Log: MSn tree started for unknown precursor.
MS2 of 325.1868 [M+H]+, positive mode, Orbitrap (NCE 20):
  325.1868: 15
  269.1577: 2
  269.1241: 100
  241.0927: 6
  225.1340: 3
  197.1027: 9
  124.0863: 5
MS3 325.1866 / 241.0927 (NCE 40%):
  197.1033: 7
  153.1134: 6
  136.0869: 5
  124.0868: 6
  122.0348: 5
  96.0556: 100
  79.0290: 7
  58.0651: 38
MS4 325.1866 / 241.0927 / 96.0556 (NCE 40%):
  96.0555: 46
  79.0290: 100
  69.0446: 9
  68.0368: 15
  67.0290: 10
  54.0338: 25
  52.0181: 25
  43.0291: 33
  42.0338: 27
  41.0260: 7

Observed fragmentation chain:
C15H25N4O4+, minus C6H12 gives C9H13N4O4+, minus C5H7NO4 gives C4H6N3+
Neutral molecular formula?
C15H24N4O4
SMILES:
Nc1nn(C(=O)OCC)c2c1CN(C(=O)OC(C)(C)C)C2(C)C
